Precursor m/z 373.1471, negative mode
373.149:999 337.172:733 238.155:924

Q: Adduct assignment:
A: [M+Cl]-
Q: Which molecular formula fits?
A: C16H26N4O2S
Q: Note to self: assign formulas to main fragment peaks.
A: 337.172 C16H25N4O2S-, 238.155 C12H20N3O2-
Q: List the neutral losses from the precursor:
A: ClH (hydrogen chloride) to 337.172
Q: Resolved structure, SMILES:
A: CC(C)(C)NC(=O)N1CCC(CNC(=O)Nc2cccs2)CC1
Q: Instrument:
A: Orbitrap ID-X
Q: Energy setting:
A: NCE 20/30/60 merged
